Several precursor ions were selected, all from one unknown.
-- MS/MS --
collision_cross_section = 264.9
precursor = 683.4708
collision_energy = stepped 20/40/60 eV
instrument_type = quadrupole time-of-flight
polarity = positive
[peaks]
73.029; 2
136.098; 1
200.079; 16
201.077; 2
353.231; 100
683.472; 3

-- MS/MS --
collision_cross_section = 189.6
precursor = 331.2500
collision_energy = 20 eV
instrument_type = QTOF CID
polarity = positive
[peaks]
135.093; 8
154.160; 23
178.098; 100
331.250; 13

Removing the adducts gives 330.2408 from 683.4708 as [2M+Na]+, 330.2427 from 331.2500 as [M+H]+.
Which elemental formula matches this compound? C19H30N4O
Which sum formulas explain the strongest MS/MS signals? from the [2M+Na]+ precursor, 353.231 C19H30N4NaO+, 200.079 C9H11N3NaO+
Putative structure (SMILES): O=C(NCc1cn2c(n1)CCCC2)N(CC1CC1)C1CCCCC1
Annotated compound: 1-cyclohexyl-1-(cyclopropylmethyl)-3-({5H,6H,7H,8H-imidazo[1,2-a]pyridin-2-yl}methyl)urea
